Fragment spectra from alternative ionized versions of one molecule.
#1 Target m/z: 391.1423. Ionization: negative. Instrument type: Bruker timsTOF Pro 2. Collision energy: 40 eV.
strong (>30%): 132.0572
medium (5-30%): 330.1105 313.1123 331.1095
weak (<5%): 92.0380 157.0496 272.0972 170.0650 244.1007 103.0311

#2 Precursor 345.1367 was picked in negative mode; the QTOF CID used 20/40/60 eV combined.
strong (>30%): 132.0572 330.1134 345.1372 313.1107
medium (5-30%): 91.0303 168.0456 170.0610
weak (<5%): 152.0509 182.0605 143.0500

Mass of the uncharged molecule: 346.1441 from 391.1423 as [M+HCOO]-, 346.1440 from 345.1367 as [M-H]-.
FORMULA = C20H18N4O2
FRAGMENTS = from the [M-H]- precursor, 330.1134 C19H14N4O2-, 313.1107 C19H13N4O-, 170.0610 C11H8NO-, 168.0456 C11H6NO-, 132.0572 C7H6N3-
SMILES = COc1ccc2ccccc2c1CNC(=O)c1ccc2nnc(C)n2c1
NAME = N-[(2-methoxynaphthalen-1-yl)methyl]-3-methyl-[1,2,4]triazolo[4,3-a]pyridine-6-carboxamide
